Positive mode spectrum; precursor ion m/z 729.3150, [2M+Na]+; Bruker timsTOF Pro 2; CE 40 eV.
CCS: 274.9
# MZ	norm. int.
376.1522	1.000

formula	C21H23NO4
